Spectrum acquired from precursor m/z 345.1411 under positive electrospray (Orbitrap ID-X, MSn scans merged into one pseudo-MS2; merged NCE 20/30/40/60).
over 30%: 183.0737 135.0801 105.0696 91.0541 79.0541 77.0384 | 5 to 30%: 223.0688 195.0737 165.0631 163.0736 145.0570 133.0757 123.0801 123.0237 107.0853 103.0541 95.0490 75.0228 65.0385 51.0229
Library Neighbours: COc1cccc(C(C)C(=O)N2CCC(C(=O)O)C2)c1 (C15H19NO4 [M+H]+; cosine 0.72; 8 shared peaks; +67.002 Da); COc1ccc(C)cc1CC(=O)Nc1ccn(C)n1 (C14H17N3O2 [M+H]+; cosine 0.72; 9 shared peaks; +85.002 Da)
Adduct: [M+H]+
Candidate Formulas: C10H20F3N6O2P (+0.2 ppm), C16H19F3N2O3 (-2.8 ppm), C11H25FN4O3S2 (-4.0 ppm); 37 CHNOPSFCl formulas within 5 ppm
Formula: C16H19F3N2O3
Smiles: CCC1=NN(C(=O)COc2cc(C)cc(C)c2)C(O)(C(F)(F)F)C1
